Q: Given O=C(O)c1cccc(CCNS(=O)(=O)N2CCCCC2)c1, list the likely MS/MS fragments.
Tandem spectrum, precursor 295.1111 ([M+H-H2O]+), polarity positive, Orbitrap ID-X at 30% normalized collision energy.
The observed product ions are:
84.081   100 "C5H10N+"
83.073   62 "C5H9N+"
79.021   42
133.065   24 "C9H9O+"
82.065   22 "C5H8N+"
70.065   18 "C4H8N+"
105.070   12 "C8H9+"
98.060   9
100.075   8
148.042   8 "C5H10NO2S+"
136.112   7
